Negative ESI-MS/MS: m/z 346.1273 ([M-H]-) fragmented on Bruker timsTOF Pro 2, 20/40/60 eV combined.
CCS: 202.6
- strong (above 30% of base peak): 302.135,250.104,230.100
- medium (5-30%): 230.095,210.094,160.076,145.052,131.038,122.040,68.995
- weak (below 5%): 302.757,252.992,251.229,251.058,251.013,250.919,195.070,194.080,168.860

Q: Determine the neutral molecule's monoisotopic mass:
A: 347.1344
Q: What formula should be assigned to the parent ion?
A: C16H19F3NO4-
Q: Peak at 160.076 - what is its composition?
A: C10H10NO-
Q: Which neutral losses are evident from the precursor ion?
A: CO2 (carbon dioxide) to 302.135
Q: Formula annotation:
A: C16H20F3NO4
Q: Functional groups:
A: carboxylic acid, methoxy, tertiary amine, benzene ring, piperidine, trifluoromethyl
Q: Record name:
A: 2-[4-methoxy-4-(trifluoromethyl)piperidin-1-yl]-2-(3-methoxyphenyl)acetic acid
Q: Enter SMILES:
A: COc1cccc(C(C(=O)O)N2CCC(OC)(C(F)(F)F)CC2)c1
